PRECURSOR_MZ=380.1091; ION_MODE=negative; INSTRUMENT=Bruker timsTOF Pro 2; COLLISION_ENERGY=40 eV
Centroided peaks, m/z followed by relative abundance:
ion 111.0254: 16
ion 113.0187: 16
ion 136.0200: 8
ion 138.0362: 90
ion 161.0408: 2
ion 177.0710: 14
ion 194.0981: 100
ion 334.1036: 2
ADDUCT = [M+HCOO]-
FORMULA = C16H18FN3O2S
GROUPS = urea, benzene ring, thiazole, aryl fluoride
NAME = 1-(7-fluoro-2,2-dimethyl-3,4-dihydro-2H-1-benzopyran-4-yl)-3-[(1,3-thiazol-4-yl)methyl]urea
SMILES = CC1(C)CC(NC(=O)NCc2cscn2)c2ccc(F)cc2O1
